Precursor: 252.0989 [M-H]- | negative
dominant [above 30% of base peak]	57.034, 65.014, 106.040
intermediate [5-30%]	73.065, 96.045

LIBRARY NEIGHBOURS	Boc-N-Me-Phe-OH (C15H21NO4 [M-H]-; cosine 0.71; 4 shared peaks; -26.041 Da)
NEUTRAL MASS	253.1063
FORMULA	C11H15N3O4
FRAGMENTS	106.040 C5H4N3-; 65.014 C3HN2-; 57.034 C3H5O-
SMILES	CC(C)(C)OC(=O)N1Cc2[nH]ncc2C1C(=O)O
NAME	(R)-5-(TERT-BUTOXYCARBONYL)-2,4,5,6-TETRAHYDROPYRROLO[3,4-C]PYRAZOLE-4-CARBOXYLIC ACID
INSTRUMENT	Orbitrap ID-X
COLLISION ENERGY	NCE 60%
